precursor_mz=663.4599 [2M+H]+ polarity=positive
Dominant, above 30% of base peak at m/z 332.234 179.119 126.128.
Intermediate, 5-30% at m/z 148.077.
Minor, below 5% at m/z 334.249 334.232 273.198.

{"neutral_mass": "331.2260", "formula": "C19H29N3O2", "rdbe": "7", "smiles": "CNC(=O)c1ccc(CN(C)C(=O)C(N)CC2CCCCC2)cc1", "name": "4-[(2-amino-3-cyclohexyl-N-methylpropanamido)methyl]-N-methylbenzamide", "instrument": "Bruker timsTOF Pro 2", "collision_energy": "40 eV", "ccs": "261.0"}
